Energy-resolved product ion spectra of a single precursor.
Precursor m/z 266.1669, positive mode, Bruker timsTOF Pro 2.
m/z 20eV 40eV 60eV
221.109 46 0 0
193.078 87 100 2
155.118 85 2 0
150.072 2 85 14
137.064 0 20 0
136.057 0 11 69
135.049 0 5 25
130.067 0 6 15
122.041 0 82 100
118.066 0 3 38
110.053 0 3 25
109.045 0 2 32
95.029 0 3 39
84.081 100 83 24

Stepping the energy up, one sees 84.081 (C5H10N+) lose its lead to 122.041 (C7H5FN+).
ADDUCT	[M+H]+
FRAGMENTS	221.109 C12H14FN2O+; 193.078 C10H10FN2O+; 155.118 C8H15N2O+; 150.072 C9H9FN+; 137.064 C8H8FN+; 136.057 C8H7FN+; 135.049 C8H6FN+; 122.041 C7H5FN+
FORMULA	C14H20FN3O
SMILES	O=C(NCC)N1CCC(Nc2ccccc2F)CC1
